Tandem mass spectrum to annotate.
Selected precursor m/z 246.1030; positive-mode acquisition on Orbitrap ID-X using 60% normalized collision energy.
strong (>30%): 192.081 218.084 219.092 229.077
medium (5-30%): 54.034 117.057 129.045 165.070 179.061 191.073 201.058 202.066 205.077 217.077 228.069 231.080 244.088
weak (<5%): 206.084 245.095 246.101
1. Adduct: [M+H]+
2. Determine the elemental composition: C16H11N3
3. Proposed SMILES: N#CC(=Cc1cccnc1)c1c[nH]c2ccccc12
4. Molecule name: Paprotrain
